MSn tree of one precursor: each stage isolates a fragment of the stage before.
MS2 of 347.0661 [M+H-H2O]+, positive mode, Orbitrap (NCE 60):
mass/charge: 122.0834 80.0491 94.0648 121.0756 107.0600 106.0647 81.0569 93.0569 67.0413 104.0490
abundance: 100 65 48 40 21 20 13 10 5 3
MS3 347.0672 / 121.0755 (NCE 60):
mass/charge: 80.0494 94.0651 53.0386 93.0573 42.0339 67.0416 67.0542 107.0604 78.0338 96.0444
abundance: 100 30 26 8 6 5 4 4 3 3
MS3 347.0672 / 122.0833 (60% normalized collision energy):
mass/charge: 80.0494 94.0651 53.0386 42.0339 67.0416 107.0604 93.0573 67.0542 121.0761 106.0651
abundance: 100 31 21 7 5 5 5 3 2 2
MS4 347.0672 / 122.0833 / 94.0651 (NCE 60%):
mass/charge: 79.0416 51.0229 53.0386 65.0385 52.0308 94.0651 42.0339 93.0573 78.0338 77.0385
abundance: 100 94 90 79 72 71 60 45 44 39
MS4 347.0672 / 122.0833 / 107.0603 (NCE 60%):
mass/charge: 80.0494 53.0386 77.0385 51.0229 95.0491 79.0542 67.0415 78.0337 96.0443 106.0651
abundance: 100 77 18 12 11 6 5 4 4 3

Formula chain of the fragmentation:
C14H14F3N2O3S+, minus C7H5F3O3S gives C7H9N2+
C14H14F3N2O3S+, minus C7H4F3O3S gives C7H10N2+, minus CH2N gives C6H8N+
C14H14F3N2O3S+, minus C7H4F3O3S gives C7H10N2+, minus CH3 gives C6H7N2+
- Based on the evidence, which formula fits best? C14H15F3N2O4S
- Structure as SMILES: Cn1cccc1C(O)CNS(=O)(=O)c1ccc(OC(F)(F)F)cc1
